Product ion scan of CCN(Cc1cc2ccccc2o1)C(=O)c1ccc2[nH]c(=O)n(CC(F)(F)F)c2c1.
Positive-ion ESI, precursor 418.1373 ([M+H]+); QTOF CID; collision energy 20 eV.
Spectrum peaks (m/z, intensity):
strong (>30%): 131.0500 243.0381 418.1388
medium (5-30%): 300.0963
weak (<5%): 229.0591
Ion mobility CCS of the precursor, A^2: 194.2
